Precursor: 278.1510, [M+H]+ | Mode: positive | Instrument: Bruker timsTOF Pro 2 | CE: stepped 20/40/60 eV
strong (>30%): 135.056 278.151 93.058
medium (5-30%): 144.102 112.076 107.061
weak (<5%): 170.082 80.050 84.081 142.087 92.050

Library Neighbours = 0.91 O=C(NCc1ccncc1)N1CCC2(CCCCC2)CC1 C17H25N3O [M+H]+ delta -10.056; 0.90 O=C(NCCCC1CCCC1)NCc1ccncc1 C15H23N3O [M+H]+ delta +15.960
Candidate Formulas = C14H19N3O3 (+3.9 ppm), C12H16FN7 (-5.0 ppm), C9H20ClN7O (+7.0 ppm); 12 CHNOPSFCl formulas within 10 ppm
Formula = C14H19N3O3
Smiles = COC(=O)C1CCN(C(=O)NCc2ccncc2)CC1
Name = methyl 1-{[(pyridin-4-yl)methyl]carbamoyl}piperidine-4-carboxylate
